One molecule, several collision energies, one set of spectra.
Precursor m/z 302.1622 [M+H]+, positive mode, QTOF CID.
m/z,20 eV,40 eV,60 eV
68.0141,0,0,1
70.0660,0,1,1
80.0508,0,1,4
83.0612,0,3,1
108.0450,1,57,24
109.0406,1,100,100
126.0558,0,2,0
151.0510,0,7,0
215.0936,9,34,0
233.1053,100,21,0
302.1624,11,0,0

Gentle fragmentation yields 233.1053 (C11H13N4O2+) as the main ion, while stronger fragmentation makes 109.0406 (C5H5N2O+) the main ion.
formula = C15H19N5O2
smiles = Cn1nccc1C(=O)NCc1cc(OC2CCNC2)ccn1
